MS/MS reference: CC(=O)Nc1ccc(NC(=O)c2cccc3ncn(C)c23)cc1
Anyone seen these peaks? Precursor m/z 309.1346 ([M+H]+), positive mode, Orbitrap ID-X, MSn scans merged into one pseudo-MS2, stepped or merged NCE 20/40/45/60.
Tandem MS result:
309.135:100[C17H17N4O2+] 159.055:96[C9H7N2O+] 131.060:70[C8H7N2+] 133.076:51[C8H9N2+] 116.037:33[C7H4N2+] 90.034:29[C6H4N+] 65.038:20 63.023:19
